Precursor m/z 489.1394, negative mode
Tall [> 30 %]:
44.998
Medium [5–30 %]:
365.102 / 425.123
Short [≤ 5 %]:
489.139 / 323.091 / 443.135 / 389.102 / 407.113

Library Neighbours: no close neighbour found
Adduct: [M+HCOO]-
Formula: C24H25FO5S
Fragments: 425.123 C24H22FO4S-, 365.102 C22H18FO2S-
Class: Organooxygen compounds / Carbohydrates and carbohydrate conjugates
Name: Canagliflozin
Smiles: Cc1ccc(C2OC(CO)C(O)C(O)C2O)cc1Cc1ccc(-c2ccc(F)cc2)s1
Instrument: Orbitrap ID-X
Collision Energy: NCE 20%
